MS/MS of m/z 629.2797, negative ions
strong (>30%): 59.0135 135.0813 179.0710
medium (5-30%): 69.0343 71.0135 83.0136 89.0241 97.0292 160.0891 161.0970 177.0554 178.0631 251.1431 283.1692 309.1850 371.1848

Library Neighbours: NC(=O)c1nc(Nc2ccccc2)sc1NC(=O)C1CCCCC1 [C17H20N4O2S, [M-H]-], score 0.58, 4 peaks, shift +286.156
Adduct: [M+HCOO]-
Candidate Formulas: C32H42FN2O5P (-0.1 ppm), C19H45Cl2F2N10O2P (+0.9 ppm), C17H42ClFN10O9 (+1.1 ppm), C29H44O12 (-3.0 ppm), C25H43ClF2N4O7 (+4.6 ppm); 219 CHNOPSFCl formulas within 5 ppm
Formula: C29H44O12
Fragments: 371.1848 C22H27O5-; 179.0710 C10H11O3-; 178.0631 C10H10O3-; 177.0554 C10H9O3-; 161.0970 C11H13O-; 135.0813 C9H11O-; 71.0135 C3H3O2-; 59.0135 C2H3O2-
Class: Lipids and lipid-like molecules > Steroids and steroid derivatives > Steroid lactones
Np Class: Terpenoids > Steroids > Cardenolides
Smiles: CC1OC(OC2CC(O)C3(CO)C4C(O)CC5(C)C(C6=CC(=O)OC6)CCC5(O)C4CCC3(O)C2)C(O)C(O)C1O
Name: ouabain
Instrument: Orbitrap ID-X
Collision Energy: NCE 60%
